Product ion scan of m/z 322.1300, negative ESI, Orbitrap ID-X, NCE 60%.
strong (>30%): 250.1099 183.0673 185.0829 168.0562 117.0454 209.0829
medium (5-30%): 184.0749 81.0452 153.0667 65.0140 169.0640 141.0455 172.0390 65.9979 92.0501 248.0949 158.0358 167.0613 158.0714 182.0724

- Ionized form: [M-H]-
- If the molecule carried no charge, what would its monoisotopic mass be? 323.1382
- Provide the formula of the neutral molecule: C17H17N5O2
- For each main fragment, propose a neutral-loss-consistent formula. 250.1099 C14H12N5-, 185.0829 C10H9N4-, 184.0749 C10H8N4-, 183.0673 C10H7N4-, 168.0562 C10H6N3-
- Enter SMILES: CCOC(=O)c1cnn(-c2cc(Nc3ccccc3)ncn2)c1C
